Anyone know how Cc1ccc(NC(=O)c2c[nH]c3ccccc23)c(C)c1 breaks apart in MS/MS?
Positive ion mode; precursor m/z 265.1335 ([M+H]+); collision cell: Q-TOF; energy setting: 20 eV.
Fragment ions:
mass/charge | I | Ion
107.0732 | 2.5 | C7H9N+
118.0658 | 18.0 | C8H8N+
122.0970 | 59.0 | C8H12N+
144.0451 | 69.6 | C9H6NO+
148.0764 | 2.7 | C9H10NO+
265.1345 | 100.0 | C17H17N2O+
